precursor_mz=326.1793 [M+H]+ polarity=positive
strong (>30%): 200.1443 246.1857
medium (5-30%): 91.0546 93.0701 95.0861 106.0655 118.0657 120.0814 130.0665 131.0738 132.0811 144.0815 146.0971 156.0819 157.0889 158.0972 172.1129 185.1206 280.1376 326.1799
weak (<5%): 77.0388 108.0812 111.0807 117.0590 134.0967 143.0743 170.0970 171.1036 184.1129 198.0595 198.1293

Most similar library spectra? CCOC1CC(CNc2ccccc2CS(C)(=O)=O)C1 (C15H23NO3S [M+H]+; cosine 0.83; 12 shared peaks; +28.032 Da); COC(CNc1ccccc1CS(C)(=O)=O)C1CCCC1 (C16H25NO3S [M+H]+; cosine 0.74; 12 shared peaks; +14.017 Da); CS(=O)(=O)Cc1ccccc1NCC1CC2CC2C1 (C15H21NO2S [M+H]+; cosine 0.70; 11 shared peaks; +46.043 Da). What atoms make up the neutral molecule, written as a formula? C17H27NO3S. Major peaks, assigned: 246.1857 C16H24NO+; 200.1443 C14H18N+; 158.0972 C11H12N+. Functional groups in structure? sulfone, aniline nitrogen, benzene ring. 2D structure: CCOC1CCC(CNc2ccccc2CS(C)(=O)=O)CC1. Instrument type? Bruker timsTOF Pro 2. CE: 20/40/60 eV combined. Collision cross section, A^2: 183.0.
